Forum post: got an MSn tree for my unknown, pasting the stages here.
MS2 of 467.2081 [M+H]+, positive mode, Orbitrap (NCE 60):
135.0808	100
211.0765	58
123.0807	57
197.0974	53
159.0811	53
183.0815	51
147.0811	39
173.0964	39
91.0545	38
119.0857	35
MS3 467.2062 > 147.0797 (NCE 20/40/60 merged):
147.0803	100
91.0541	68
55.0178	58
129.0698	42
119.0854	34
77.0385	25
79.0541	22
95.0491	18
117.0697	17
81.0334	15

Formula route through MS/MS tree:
C27H31O7+ -(C17H20O6)-> C10H11O+
FORMULA: C27H30O7
SMILES: COC(=O)CC1C2(C)C3=C(C)C(c4ccoc4)CC3OC2C2OC(=O)C3(C)C=CC(=O)C1(C)C23
NAME: Nimbolide
